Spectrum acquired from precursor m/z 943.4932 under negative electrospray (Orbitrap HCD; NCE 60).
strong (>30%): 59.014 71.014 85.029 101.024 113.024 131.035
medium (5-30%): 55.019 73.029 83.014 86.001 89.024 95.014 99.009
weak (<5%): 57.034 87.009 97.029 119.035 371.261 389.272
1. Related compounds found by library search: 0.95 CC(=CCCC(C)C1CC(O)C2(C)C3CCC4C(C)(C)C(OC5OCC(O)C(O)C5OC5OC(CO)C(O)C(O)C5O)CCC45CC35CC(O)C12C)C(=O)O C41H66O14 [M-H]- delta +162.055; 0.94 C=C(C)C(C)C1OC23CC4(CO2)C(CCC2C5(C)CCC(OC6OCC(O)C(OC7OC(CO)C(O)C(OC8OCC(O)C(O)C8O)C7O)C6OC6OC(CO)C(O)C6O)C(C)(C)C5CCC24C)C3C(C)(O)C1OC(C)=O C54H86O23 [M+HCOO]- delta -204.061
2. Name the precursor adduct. [M+HCOO]-
3. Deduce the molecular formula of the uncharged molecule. C46H74O17
4. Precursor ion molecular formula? C47H75O19-
5. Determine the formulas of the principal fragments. 131.035 C5H7O4-, 101.024 C4H5O3-, 85.029 C4H5O2-, 71.014 C3H3O2-, 59.014 C2H3O2-
6. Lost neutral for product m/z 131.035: C42H68O15
7. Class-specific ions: 113.024 = hexuronic-acid or hexose ring fragment; 59.014 = acetate or sugar cross-ring ion
8. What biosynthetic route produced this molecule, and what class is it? Terpenoids / Triterpenoids
9. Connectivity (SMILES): CC(C)=CC1COC23CC4(CO2)C(CCC2C5(C)CCC(OC6OCC(O)C(OC7OC(CO)C(O)C(O)C7O)C6OC6OC(CO)C(O)C6O)C(C)(C)C5CCC24C)C3C1(C)O
10. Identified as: Bacopasaponin C
